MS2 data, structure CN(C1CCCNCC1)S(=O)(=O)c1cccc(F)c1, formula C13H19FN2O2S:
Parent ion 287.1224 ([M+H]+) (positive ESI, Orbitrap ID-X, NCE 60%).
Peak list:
strong (>30%): 44.0494 [C2H6N+] 98.0962 [C6H12N+]
medium (5-30%): 56.0493 [C3H6N+] 69.0697 [C5H9+]
weak (<5%): 42.0337 [C2H4N+] 55.0541 [C4H7+] 70.0649 [C4H8N+] 81.0696 [C6H9+]
